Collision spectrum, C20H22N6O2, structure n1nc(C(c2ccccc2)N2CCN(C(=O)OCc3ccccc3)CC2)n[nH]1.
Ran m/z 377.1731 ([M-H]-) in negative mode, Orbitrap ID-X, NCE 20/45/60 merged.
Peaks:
{"mass": [42.009, 44.998, 101.039, 107.050, 116.050, 133.029, 158.059, 377.173], "height": [20, 3, 62, 6, 7, 6, 4, 100]}
